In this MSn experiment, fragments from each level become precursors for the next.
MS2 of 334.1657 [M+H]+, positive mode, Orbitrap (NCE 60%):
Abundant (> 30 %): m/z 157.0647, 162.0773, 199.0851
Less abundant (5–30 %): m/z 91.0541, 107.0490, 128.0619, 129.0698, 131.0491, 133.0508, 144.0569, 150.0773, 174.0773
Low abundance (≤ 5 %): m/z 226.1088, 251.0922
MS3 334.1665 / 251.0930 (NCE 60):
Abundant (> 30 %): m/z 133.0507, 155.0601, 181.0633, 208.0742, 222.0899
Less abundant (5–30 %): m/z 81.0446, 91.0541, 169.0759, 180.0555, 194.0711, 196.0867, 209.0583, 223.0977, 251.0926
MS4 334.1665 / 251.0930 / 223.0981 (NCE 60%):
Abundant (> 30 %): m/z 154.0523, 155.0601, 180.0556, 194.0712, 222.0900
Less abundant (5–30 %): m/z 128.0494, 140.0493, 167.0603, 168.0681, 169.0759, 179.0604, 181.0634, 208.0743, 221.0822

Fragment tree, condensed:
C19H20N5O+, minus C5H9N gives C14H11N4O+, minus CO gives C13H11N4+
{"formula": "C19H19N5O", "smiles": "Cn1ncc2c(N3CCCC4(C=Cc5ccccc5O4)C3)ncnc21"}
